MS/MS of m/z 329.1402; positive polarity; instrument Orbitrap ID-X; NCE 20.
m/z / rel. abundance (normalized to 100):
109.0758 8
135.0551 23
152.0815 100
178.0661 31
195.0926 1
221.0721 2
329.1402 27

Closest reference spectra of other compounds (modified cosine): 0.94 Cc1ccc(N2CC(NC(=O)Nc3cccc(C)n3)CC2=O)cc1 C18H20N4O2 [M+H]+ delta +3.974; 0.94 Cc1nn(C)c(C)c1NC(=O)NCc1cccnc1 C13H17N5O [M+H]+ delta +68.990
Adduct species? [M+H]+
Monoisotopic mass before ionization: 328.1336
So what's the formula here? C17H17FN4O2
Which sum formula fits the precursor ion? C17H18FN4O2+
Fragment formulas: 178.0661 C10H9FNO+; 152.0815 C7H10N3O+; 135.0551 C7H7N2O+
SMILES: Cc1cccnc1NC(=O)NC1CC(=O)N(c2cccc(F)c2)C1
